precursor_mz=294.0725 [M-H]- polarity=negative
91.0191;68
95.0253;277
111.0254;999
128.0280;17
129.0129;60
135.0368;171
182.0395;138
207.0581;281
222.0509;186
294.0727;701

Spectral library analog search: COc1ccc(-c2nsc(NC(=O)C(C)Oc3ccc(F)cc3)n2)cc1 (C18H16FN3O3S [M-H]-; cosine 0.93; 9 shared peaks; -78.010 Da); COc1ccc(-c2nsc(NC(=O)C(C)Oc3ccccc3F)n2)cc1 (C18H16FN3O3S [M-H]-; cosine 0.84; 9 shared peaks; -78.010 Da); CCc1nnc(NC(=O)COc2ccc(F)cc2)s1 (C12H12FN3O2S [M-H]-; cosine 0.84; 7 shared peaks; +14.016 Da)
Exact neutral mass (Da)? 295.0791
Give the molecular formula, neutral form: C13H14FN3O2S
Product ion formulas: 222.0509 C10H9FN3S-; 182.0395 C7H8N3OS-; 111.0254 C6H4FO-
What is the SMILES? CCc1nnc(NC(=O)C(C)Oc2ccc(F)cc2)s1
Instrument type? Bruker timsTOF Pro 2
Energy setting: 20/40/60 eV combined
CCS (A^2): 170.2
